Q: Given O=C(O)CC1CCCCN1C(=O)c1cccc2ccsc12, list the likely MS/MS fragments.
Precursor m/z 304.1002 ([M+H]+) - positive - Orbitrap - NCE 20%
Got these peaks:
#MZ,Relative,annotation
84.0808,238,C5H10N+
126.0914,43,C7H12NO+
161.0056,1000,C9H5OS+
244.0794,231,C14H14NOS+
286.0901,91,C16H16NO2S+
304.1006,72,C16H18NO3S+
